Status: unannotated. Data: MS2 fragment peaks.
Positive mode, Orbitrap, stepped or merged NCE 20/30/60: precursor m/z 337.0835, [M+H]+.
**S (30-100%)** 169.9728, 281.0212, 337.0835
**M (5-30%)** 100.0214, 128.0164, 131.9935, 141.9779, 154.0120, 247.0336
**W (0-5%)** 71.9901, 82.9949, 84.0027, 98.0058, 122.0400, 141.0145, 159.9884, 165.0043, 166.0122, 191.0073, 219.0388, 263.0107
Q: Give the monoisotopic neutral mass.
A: 336.0766
Q: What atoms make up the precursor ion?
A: C16H18FN2OS2+
Q: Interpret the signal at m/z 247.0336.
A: C12H8FN2OS+
Q: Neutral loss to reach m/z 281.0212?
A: C4H8
Q: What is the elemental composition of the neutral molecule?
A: C16H17FN2OS2
Q: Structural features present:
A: thioether; benzene ring; pyrimidine; aryl fluoride
Q: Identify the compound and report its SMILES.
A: CCC(C)Sc1nc2c(c(=O)n1-c1ccc(F)cc1)SCC2
